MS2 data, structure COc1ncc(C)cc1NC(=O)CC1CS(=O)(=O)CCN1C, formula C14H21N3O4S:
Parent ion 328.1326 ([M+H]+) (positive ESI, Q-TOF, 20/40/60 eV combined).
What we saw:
m/z (Th)	relative abundance	Annotation
82.0659	0.06	C5H8N+
120.0118	0.04	C3H6NO2S+
121.0766	0.06	C7H9N2+
124.0635	0.18	C6H8N2O+
139.0871	0.09	C7H11N2O+
148.0431	1.00	C5H10NO2S+
181.0977	0.22	C9H13N2O2+
328.1333	0.16	C14H22N3O4S+
